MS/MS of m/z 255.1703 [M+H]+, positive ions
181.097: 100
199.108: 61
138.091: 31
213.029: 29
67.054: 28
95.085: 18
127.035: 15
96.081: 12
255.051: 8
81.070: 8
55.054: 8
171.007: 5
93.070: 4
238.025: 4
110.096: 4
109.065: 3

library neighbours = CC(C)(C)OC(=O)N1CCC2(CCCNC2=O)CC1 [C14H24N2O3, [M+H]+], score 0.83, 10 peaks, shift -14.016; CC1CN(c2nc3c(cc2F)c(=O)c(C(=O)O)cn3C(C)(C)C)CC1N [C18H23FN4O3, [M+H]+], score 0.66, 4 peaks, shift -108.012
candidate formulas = C13H22N2O3 (-0.1 ppm), C11H24F2N2S (+0.8 ppm), C7H23N6O2P (+4.0 ppm), C10H23FN2O4 (-4.6 ppm); 5 CHNOPSFCl formulas within 5 ppm
formula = C13H22N2O3
precursor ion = C13H23N2O3+
neutral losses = C4H8 (butene) to 199.108
rdbe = 4
smiles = CC(C)(C)OC(=O)N1CCC2(CCNC2=O)CC1
name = tert-butyl 1-oxo-2,8-diazaspiro[4.5]decane-8-carboxylate
instrument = Orbitrap ID-X, MSn scans merged into one pseudo-MS2
collision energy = merged NCE 20/30/40/60
